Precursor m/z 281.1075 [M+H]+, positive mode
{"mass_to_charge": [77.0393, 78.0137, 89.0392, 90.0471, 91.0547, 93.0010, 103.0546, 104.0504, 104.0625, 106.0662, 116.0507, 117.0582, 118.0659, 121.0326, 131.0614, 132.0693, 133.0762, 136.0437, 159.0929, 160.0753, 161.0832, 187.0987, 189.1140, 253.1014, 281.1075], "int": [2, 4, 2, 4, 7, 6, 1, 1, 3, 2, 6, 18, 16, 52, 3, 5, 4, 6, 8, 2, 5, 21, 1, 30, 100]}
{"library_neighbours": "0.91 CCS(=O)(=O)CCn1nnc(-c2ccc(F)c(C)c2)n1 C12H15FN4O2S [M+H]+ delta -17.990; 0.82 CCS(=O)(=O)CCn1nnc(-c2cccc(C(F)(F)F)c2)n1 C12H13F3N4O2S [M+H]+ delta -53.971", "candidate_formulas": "C12H16N4O2S (+3.0 ppm), C19H17Cl (-5.9 ppm), C8H16N4O7 (-6.0 ppm); 31 CHNOPSFCl formulas within 10 ppm", "formula": "C12H16N4O2S", "smiles": "CCS(=O)(=O)CCn1nnc(-c2ccccc2C)n1", "name": "2-[2-(ethanesulfonyl)ethyl]-5-(2-methylphenyl)-2H-1,2,3,4-tetrazole", "instrument": "Bruker timsTOF Pro 2", "collision_energy": "stepped 20/40/60 eV", "ccs": "161.7"}
